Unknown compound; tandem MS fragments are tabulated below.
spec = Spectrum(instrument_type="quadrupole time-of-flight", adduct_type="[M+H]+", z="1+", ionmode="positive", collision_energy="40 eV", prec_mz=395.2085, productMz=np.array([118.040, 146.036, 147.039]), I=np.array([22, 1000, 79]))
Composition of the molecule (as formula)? C22H26N4O3
Name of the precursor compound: 4-[2-(3,5-dimethoxyphenyl)ethyl]-1-{pyrazolo[1,5-a]pyrimidine-3-carbonyl}piperidine
Top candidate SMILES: C1CC(CCc2cc(OC)cc(OC)c2)CCN1C(=O)c1cnn2cccnc12
